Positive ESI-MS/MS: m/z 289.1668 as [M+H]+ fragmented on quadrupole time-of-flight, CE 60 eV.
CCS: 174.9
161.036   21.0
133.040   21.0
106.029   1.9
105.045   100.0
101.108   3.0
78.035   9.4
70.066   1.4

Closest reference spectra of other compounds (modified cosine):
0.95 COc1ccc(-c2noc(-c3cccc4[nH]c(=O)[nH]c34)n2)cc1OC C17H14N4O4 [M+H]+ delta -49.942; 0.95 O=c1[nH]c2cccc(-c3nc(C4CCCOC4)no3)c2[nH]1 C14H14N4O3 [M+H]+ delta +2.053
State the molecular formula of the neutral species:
C15H20N4O2
SMILES:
CCCN(C(=O)c1cccc2[nH]c(=O)[nH]c12)C1CCNC1
